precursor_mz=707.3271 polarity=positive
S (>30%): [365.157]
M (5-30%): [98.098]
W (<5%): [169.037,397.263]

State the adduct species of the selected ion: [2M+Na]+
What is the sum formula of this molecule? C18H22N4O3
Assign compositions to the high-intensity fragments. 169.037 C8H6N2NaO+, 98.098 C6H12N+
Report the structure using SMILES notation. CC(=O)NCC(=O)N1CCCCCC1c1noc(-c2ccccc2)n1
MS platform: Bruker timsTOF Pro 2
Collision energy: 20/40/60 eV combined
CCS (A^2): 268.9
